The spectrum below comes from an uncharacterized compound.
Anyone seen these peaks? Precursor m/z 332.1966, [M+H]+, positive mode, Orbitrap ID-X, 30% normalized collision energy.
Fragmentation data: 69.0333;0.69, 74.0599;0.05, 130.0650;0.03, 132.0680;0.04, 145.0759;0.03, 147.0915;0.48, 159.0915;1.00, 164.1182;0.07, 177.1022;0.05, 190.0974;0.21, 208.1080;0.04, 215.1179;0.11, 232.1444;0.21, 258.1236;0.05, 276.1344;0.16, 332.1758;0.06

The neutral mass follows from [M+H]+ as 332.1966 - 1.0073 = 331.1893 Da.
14 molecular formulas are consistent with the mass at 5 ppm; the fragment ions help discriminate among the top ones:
C18H25N3O3 -0.8 ppm, 100%
C9H27FN7O3P -1.1 ppm, 59%
C12H26N7O2P +2.3 ppm, 55%
C11H22FN9O2 +3.8 ppm, 55%
Most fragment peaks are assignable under C18H25N3O3, so it is kept (-0.8 ppm, RDBE 8).
Assign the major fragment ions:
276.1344 C14H18N3O3+, loss of butene (C4H8)
232.1444 C13H18N3O+, loss of a Boc group, as isobutene + CO2 (C5H8O2)
215.1179 C13H15N2O+, loss of C5H11NO2
190.0974 C10H12N3O+, loss of C8H14O2
159.0915 C10H11N2+, loss of C8H15NO3
147.0915 C9H11N2+, loss of C9H15NO3
69.0333 C4H5O+, loss of C14H21N3O2
Final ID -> CC(C)(C)OC(=O)N1CC(Nc2ccccc2NC(=O)C2CC2)C1 | C18H25N3O3
